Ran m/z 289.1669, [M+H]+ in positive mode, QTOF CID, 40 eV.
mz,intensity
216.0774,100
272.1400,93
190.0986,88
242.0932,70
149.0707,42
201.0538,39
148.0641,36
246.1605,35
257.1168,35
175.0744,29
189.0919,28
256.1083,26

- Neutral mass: 288.1586
- Write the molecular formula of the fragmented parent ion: C15H21N4O2+
- What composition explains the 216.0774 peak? C11H10N3O2+
- Mass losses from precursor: H3N (ammonia) to 272.1400
- State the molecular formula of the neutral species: C15H20N4O2
- Determine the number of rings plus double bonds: 8
- Write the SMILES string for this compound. COc1ccccc1-n1nc(C(C)(C)C)cc1NC(N)=O
